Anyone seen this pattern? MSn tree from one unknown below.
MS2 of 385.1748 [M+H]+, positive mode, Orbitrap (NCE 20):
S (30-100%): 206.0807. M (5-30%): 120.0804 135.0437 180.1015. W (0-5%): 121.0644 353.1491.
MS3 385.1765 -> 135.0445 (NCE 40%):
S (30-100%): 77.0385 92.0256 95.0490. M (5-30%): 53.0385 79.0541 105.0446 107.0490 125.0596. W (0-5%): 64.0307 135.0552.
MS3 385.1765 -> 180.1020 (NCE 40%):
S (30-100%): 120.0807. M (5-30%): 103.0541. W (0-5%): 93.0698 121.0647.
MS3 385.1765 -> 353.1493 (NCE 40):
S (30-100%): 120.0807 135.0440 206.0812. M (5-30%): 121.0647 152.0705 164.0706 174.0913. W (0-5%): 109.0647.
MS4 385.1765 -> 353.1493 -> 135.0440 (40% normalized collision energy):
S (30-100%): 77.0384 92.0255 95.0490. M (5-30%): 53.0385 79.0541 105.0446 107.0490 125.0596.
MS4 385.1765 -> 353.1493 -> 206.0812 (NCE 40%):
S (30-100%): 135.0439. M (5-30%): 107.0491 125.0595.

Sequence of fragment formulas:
C21H25N2O5+ -(C13H18N2O3)-> C8H7O2+
C21H25N2O5+ -(C11H11NO3)-> C10H14NO2+
C21H25N2O5+ -(CH4O)-> C20H21N2O4+ -(C12H14N2O2)-> C8H7O2+
C21H25N2O5+ -(CH4O)-> C20H21N2O4+ -(C9H9NO)-> C11H12NO3+
{"formula": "C21H24N2O5", "smiles": "COC(=O)C(Cc1ccccc1)NC(=O)CCNC(=O)c1cccc(OC)c1"}
